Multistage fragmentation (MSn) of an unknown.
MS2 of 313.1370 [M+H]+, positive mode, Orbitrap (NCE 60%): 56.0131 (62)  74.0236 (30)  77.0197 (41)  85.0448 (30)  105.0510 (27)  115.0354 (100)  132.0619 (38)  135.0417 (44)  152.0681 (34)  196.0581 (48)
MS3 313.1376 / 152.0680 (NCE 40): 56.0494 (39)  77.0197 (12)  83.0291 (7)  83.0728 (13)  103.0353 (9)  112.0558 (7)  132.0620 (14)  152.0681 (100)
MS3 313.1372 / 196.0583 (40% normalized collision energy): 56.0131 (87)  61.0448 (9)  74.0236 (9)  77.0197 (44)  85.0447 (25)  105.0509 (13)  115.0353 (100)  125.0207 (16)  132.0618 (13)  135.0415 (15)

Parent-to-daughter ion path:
C12H20F3N2O4+, minus C6H11NO4 gives C6H9F3N+
C12H20F3N2O4+, minus C5H11NO2 gives C7H9F3NO2+
{"formula": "C12H19F3N2O4", "smiles": "O1CCOC(CNC(=O)N2CCC(O)(C(F)(F)F)CC2)C1", "name": "N-[(1,4-dioxan-2-yl)methyl]-4-hydroxy-4-(trifluoromethyl)piperidine-1-carboxamide"}
